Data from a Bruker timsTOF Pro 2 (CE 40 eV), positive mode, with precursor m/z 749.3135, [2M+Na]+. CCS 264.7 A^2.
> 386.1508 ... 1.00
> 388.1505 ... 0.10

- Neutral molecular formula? C18H25N3O3S
- Interpreted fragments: 386.1508 C18H25N3NaO3S+
